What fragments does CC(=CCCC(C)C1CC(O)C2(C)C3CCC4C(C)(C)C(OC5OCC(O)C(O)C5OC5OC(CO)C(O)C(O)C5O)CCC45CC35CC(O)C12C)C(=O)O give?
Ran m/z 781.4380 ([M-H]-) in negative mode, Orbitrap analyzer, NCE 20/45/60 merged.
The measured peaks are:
Abundant [over 30%] | 101.0241 [C4H5O3-]	59.0135 [C2H3O2-]	71.0135 [C3H3O2-]	85.0292 [C4H5O2-]	73.0291 [C3H5O2-]	131.0345 [C5H7O4-]	113.0243 [C5H5O3-]
Less abundant [5 to 30%] | 83.0136 [C4H3O2-]	89.0241 [C3H5O3-]
